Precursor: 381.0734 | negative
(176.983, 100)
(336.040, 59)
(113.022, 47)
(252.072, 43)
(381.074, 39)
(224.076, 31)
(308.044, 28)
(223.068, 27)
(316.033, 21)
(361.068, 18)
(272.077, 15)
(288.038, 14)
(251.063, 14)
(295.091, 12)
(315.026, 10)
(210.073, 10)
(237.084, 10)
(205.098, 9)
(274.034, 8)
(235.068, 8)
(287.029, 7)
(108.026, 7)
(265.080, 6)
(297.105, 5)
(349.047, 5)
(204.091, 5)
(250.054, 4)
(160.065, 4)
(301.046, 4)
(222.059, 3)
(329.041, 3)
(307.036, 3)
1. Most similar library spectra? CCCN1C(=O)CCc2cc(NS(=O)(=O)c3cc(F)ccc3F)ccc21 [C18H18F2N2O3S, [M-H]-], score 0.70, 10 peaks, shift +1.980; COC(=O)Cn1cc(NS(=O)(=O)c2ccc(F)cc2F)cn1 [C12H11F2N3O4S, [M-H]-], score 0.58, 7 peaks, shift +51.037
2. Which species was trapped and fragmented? [M-H]-
3. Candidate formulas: C17H14ClF3N4O (-0.4 ppm), C17H16F2N2O4S (+2.1 ppm), C12H17ClF2N6O2S (+4.3 ppm), C10H13F3N8O3S (+6.1 ppm), C14H16FN6O2PS (+7.8 ppm); 191 CHNOPSFCl formulas within 10 ppm
4. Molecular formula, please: C17H16F2N2O4S
5. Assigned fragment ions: 361.068 C17H14FN2O4S-, 336.040 C15H10F2N2O3S-, 316.033 C15H9FN2O3S-, 308.044 C14H10F2N2O2S-, 274.034 C14H9FNO2S-, 205.098 C11H13N2O2-, 176.983 C6H3F2O2S-, 113.022 C6H3F2-
6. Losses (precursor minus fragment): FH (hydrogen fluoride) to 361.068
7. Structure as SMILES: COCN1C(=O)CCc2cc(NS(=O)(=O)c3ccc(F)cc3F)ccc21
8. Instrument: Bruker timsTOF Pro 2
9. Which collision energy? 40 eV
10. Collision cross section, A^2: 185.8
